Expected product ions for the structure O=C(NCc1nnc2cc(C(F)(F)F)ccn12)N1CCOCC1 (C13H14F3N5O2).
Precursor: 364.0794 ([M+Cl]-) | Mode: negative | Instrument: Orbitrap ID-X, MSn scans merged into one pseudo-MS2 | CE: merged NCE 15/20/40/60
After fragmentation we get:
Ion m/z;RelativeIntensity;Ion
364.0786;100;
186.0281;41;C7H3F3N3-
110.0248;37;C5H4NO2-
328.1021;32;C13H13F3N5O2-
41.9983;28;CNO-
277.0100;24;
318.0868;10;
241.0340;6;C9H4F3N4O-
159.0174;5;
207.0384;4;
161.0531;3;
134.0223;2;
193.0781;2;
